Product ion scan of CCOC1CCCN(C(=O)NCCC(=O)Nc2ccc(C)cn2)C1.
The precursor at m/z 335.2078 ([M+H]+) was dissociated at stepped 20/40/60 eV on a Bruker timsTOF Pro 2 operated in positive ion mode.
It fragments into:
206.0930:999 109.0762:377 84.0805:332 130.1230:320 92.0494:276 163.0873:243 227.1394:228 145.0765:211 128.0710:198 156.1024:194 335.2091:114 135.0557:90 188.0824:64 112.1122:38 185.1294:36 121.0768:29
